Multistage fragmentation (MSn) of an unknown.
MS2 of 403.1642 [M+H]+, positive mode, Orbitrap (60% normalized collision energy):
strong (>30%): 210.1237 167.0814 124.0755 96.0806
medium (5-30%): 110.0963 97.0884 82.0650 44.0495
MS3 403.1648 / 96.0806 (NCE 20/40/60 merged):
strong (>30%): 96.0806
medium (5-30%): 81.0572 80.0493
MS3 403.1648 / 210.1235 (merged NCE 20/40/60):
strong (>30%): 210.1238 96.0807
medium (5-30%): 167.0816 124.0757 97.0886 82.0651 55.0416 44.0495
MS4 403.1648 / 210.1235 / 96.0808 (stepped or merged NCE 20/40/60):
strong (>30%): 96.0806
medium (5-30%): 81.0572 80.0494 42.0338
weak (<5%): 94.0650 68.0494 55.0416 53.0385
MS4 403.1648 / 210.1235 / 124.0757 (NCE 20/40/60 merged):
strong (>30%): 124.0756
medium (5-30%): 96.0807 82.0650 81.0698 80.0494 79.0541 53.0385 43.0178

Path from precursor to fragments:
C19H24ClN6O2+, minus C13H14ClN5O2 gives C6H10N+
C19H24ClN6O2+, minus C9H8ClN3 gives C10H16N3O2+, minus C4H6N2O2 gives C6H10N+
C19H24ClN6O2+, minus C9H8ClN3 gives C10H16N3O2+, minus C3H6N2O gives C7H10NO+
FORMULA: C19H23ClN6O2
SMILES: c1cc(Cl)ccc1-c1nnc(CN2CCC(C3(C)NC(=O)NC3=O)CC2)n1C
